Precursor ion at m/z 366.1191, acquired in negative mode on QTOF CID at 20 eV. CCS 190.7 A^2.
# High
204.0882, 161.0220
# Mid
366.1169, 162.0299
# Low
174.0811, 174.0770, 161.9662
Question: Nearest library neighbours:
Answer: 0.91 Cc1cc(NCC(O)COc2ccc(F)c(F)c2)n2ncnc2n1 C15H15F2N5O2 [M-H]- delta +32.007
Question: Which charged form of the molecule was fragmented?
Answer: [M-H]-
Question: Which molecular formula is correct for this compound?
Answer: C16H16F3N5O2
Question: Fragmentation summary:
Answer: 204.0882 C9H10N5O-, 174.0770 C8H8N5-, 161.0220 C7H4F3O-
Question: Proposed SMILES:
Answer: Cc1cc(NCC(O)COc2cccc(C(F)(F)F)c2)n2ncnc2n1
